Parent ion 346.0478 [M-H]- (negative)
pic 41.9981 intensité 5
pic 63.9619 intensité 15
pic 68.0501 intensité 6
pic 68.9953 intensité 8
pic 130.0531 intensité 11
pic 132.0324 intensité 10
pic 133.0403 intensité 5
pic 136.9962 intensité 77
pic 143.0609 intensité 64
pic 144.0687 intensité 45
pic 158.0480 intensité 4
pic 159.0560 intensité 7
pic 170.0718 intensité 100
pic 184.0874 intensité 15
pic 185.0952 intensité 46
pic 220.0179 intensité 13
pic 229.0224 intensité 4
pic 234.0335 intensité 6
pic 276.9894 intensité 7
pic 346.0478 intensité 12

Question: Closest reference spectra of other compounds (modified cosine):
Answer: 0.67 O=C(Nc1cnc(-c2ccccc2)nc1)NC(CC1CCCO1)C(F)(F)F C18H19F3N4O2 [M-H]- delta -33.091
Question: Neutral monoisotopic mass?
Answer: 347.0551
Question: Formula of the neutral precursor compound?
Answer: C13H12F3N3O3S
Question: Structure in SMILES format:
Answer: CC1(NS(=O)(=O)c2ccc(-c3noc(C(F)(F)F)n3)cc2)CC1
Question: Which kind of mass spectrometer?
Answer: Orbitrap ID-X
Question: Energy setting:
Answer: NCE 30
